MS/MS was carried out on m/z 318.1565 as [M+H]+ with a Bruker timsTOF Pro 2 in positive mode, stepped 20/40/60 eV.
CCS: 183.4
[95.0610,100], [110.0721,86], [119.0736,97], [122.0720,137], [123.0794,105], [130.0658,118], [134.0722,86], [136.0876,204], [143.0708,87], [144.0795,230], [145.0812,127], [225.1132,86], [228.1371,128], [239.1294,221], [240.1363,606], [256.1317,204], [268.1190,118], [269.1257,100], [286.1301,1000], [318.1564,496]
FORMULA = C15H19N5O3
PRECURSOR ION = C15H20N5O3+
RDBE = 9
SMILES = c1(NC2CCc3nc(COC)nn3C2)ccc([N+](=O)[O-])c(C)c1
